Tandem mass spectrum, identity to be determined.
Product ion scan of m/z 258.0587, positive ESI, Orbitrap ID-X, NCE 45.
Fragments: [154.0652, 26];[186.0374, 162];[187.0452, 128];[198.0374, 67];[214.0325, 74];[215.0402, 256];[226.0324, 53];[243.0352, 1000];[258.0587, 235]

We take [M+H]+, so the intact neutral weighs 258.0587 - 1.0073 = 257.0514 Da.
Tolerance 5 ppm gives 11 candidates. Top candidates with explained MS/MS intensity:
C6H13ClFN5OS +0.3 ppm, 78%
C12H5F2N5 +0.5 ppm, 57%
C8H10F3NO5 +1.2 ppm, 99%
C14H11NO2S +1.5 ppm, 100%
C9H12ClN5S +4.8 ppm, 19%
On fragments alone C14H11NO2S and C8H10F3NO5 are a draw. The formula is C14H11NO2S (+1.5 ppm, RDBE 10).
Here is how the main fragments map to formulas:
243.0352 C13H9NO2S+, loss of a methyl radical (CH3)
226.0324 C13H8NOS+, loss of methanol (CH4O)
215.0402 C12H9NOS+, loss of C2H3O
214.0325 C12H8NOS+, loss of C2H4O
198.0374 C12H8NS+, loss of C2H4O2
This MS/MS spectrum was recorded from COc1cc(-c2nc3ccccc3s2)ccc1O, which has the formula C14H11NO2S.
Be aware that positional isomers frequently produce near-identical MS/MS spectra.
